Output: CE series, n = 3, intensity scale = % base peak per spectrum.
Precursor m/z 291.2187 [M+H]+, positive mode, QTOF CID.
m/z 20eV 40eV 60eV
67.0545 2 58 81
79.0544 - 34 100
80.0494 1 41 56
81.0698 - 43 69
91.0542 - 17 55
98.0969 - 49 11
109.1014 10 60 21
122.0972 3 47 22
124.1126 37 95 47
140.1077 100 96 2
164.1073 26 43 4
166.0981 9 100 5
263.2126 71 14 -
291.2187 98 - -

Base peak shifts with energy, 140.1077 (C8H14NO+) first, then 79.0544 (C6H7+) at the top of the ramp.
For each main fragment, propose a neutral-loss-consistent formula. 166.0981 C8H12N3O+, 140.1077 C8H14NO+, 124.1126 C8H14N+, 122.0972 C8H12N+, 109.1014 C8H13+, 98.0969 C6H12N+, 91.0542 C7H7+, 81.0698 C6H9+. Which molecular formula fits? C16H26N4O. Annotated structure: C12CCCCC1N(C(=O)c1cn(CCC(C)C)nn1)CC2. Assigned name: 1-[1-(3-methylbutyl)-1H-1,2,3-triazole-4-carbonyl]-octahydro-1H-indole.
